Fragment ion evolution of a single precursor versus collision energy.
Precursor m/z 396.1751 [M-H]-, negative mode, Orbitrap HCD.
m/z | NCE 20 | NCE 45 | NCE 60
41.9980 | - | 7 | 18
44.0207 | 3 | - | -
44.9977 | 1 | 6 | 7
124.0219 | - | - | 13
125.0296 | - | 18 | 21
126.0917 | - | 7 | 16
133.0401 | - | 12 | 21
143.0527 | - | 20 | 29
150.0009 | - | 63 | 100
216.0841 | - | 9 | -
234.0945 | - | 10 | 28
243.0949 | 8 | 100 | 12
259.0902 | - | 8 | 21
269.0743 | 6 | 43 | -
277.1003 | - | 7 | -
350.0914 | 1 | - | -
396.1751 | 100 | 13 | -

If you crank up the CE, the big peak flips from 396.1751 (C22H26N3O2S-) to 150.0009 (C7H4NOS-).
Key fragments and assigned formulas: 269.0743 C15H13N2OS-, 259.0902 C14H15N2OS-, 243.0949 C14H15N2S-, 234.0945 C13H16NOS-, 150.0009 C7H4NOS-, 126.0917 C7H12NO-, 125.0296 C6H7NS-, 124.0219 C6H6NS-. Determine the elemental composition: C22H27N3O2S. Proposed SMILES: NC(=O)c1c(NC(=O)C2CCCCC2)sc2c1CCN(Cc1ccccc1)C2.
